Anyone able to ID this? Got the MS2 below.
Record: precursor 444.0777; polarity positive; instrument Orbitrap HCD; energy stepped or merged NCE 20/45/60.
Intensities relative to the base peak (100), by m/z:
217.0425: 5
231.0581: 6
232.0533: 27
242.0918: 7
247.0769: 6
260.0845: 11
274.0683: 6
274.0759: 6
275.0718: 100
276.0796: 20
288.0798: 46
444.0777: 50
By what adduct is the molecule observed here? [M+H]+. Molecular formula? C21H18ClN3O4S. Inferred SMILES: Cc1sc(NC(=O)COc2ccc(Cl)cc2)nc1-c1ccc2c(c1)NC(=O)C(C)O2.
